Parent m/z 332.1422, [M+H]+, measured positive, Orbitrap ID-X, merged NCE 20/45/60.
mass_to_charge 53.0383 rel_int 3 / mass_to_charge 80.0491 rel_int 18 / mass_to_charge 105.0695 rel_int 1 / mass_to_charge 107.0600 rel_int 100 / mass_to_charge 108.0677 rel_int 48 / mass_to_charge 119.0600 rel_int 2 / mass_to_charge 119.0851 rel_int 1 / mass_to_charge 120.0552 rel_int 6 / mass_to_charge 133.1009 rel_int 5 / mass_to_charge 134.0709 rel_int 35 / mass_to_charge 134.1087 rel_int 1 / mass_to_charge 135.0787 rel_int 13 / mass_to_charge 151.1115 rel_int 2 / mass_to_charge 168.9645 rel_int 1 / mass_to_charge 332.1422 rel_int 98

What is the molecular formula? C17H21N3O2S
Which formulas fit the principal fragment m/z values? 135.0787 C7H9N3+; 134.0709 C7H8N3+; 133.1009 C10H13+; 120.0552 C6H6N3+; 108.0677 C6H8N2+; 107.0600 C6H7N2+
Which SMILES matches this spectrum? Cc1cc(C)c(C)c(S(=O)(=O)N2CCc3ncncc3C2)c1C
